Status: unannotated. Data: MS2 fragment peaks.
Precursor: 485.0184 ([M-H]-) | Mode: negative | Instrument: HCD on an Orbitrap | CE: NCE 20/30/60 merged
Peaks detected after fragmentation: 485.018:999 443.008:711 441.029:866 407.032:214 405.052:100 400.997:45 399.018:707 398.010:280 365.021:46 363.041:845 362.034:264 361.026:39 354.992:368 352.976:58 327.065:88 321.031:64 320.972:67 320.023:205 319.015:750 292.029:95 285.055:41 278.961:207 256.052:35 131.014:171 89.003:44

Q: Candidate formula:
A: C24H16Cl2O7
Q: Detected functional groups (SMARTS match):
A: carboxylic acid, ester, benzene ring, aryl chloride
Q: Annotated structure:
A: CC(=O)Oc1cc2c(cc1Cl)C(c1ccccc1C(=O)O)c1cc(Cl)c(OC(C)=O)cc1O2
